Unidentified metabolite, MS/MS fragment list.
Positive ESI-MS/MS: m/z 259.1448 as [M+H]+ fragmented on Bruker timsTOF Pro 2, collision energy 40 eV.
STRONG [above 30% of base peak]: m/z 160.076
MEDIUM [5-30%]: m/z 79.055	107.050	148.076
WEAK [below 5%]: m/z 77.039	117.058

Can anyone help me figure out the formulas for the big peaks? 160.076 C10H10NO+; 148.076 C9H10NO+; 117.058 C8H7N+; 107.050 C7H7O+; 77.039 C6H5+. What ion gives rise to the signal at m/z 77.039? C6H5+. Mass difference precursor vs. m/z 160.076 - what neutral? C5H9NO. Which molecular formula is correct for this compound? C15H18N2O2. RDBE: 8. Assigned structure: C=CCCC(=O)NCCc1nc2c(C)cccc2o1.
